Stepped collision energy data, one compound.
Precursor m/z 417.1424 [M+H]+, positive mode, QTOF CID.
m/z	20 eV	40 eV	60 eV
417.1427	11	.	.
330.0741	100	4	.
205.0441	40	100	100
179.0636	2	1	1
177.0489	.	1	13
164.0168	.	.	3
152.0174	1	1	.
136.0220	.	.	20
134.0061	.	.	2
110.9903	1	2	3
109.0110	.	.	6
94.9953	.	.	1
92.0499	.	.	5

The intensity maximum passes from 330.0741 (C16H16N3OS2+) at low energy to 205.0441 (C10H9N2OS+) at high energy.
Which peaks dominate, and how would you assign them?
330.0741 C16H16N3OS2+; 205.0441 C10H9N2OS+; 177.0489 C9H9N2S+; 136.0220 C7H6NS+
Identify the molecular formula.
C20H24N4O2S2
What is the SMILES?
s1cccc1C(CNC(=O)c1sc2nc(C)nc(C)c2c1C)N1CCOCC1
